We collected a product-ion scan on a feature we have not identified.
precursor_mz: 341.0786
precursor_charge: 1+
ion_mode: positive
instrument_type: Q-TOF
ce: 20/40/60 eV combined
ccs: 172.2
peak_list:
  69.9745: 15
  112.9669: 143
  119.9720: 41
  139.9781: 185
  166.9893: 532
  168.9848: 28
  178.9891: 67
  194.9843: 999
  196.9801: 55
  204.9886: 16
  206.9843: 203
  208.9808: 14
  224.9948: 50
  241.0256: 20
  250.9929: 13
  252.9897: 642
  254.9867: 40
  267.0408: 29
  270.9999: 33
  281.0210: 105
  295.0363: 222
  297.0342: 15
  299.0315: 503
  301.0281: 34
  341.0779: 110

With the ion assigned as [M+H]+, the free molecule has mass 341.0786 - 1.0073 = 340.0713.
Neutral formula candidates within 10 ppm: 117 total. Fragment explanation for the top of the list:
C11H13F4N4O2P +0.3 ppm, 93%
C13H11F3N6S -1.4 ppm, 94%
C12H15F3N2O4S +2.5 ppm, 95%
Tied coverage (C12H15F3N2O4S / C13H11F3N6S). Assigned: C12H15F3N2O4S | +2.5 ppm | RDBE 5
Peak-by-peak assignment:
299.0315 C9H10F3N2O4S+, loss of propene (C3H6)
295.0363 C10H10F3N2O3S+, loss of ethanol (C2H6O)
252.9897 C7H4F3N2O3S+, loss of C5H12O
206.9843 C6H2F3N2OS+, loss of C6H14O3
194.9843 C5H2F3N2OS+, loss of C7H14O3
Cleaved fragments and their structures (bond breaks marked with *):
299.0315 *OCC(=O)Nc1nc(C(=O)OCC)c(C(F)(F)F)s1
295.0363 *C(=O)c1nc(NC(=O)COC(C)C)sc1C(F)(F)F
206.9843 *CC(=O)Nc1nc(*)c(C(F)(F)F)s1
Hence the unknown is CCOC(=O)c1nc(NC(=O)COC(C)C)sc1C(F)(F)F, corresponding to C12H15F3N2O4S.
